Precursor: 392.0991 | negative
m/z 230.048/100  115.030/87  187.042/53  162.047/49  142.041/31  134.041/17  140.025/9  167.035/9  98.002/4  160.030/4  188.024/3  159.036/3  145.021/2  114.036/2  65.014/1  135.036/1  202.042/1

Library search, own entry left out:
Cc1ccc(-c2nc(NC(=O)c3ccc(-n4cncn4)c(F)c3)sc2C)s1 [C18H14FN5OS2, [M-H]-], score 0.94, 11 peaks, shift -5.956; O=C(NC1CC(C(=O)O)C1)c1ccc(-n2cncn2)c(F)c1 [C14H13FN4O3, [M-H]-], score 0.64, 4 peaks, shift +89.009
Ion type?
[M-H]-
Elemental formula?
C20H16FN5OS
Which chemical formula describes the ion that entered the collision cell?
C20H15FN5OS-
Q: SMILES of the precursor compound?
Cc1ccc(-c2nc(NC(=O)c3ccc(-n4cncn4)c(F)c3)sc2C)cc1
Which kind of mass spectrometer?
Bruker timsTOF Pro 2
CE:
60 eV
CCS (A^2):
201.6
